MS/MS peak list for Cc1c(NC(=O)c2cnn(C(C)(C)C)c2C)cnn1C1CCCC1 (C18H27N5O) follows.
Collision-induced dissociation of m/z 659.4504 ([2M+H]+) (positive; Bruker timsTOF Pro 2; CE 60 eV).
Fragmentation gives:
pk 206.104 100
pk 330.228 80
pk 262.166 30
pk 274.166 20
